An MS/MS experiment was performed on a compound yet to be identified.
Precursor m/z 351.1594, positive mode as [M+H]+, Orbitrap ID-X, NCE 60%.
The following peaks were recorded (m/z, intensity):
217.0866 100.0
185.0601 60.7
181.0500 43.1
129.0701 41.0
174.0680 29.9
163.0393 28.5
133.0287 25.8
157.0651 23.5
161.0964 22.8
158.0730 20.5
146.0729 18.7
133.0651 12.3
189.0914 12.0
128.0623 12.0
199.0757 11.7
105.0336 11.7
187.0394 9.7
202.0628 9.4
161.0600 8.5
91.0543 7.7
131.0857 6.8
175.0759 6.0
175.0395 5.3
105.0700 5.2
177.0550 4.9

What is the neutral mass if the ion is [M+H]+? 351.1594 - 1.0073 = 350.1521 Da.
Considering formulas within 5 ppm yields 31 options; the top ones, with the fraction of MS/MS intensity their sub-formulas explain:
C22H22O4 +0.9 ppm, 100%
C19H23FO5 -2.4 ppm, 100%
C17H23ClN4O2 +3.3 ppm, 84%
C16H23N4O3P +3.8 ppm, 92%
Parsimony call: C22H22O4 (+0.9 ppm, RDBE 12) beats C19H23FO5, which covers the fragments equally but needs more heteroatom kinds.
Taking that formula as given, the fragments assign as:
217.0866 C13H13O3+, loss of C9H10O
185.0601 C12H9O2+, loss of C10H14O2
174.0680 C11H10O2+, loss of C11H13O2
161.0964 C11H13O+, loss of C11H10O3
158.0730 C11H10O+, loss of C11H13O3
157.0651 C11H9O+, loss of C11H14O3
146.0729 C10H10O+, loss of C12H13O3
133.0287 C8H5O2+, loss of C14H18O2
129.0701 C10H9+, loss of C12H14O4
Suggested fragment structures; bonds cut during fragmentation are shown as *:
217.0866 *C(=O)c1ccc(OC)c2c1OC(C)(C)C=C2
185.0601 *C(=O)c1ccc(*)c2c1OC(C)(C)C=C2
161.0964 *c1ccc(*)c2c1C=CC(C)(C)O2
158.0730 *c1ccc(*)c2c1C=CC(C)(C)O2
The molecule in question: Millepachine (C22H22O4), SMILES COc1ccc(C=CC(=O)c2ccc(OC)c3c2OC(C)(C)C=C3)cc1.
What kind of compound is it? 1-benzopyrans
